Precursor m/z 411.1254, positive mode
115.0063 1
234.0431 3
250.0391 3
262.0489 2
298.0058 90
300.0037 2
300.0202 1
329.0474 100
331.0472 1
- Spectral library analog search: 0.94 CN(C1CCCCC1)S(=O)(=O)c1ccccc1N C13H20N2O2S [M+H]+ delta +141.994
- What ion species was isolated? [M+H]+
- Exact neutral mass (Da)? 410.1179
- Proposed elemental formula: C18H23ClN4O3S
- What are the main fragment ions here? 329.0474 C12H14ClN4O3S+, 298.0058 C11H9ClN3O3S+
- RDBE: 9
- Predicted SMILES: N(C)(C1CCCCC1)S(=O)(=O)c1ccc(NC(=O)Cn2cc(Cl)cn2)cc1
- MS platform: Bruker timsTOF Pro 2
- Collision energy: 20 eV
- Collision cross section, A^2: 202.3
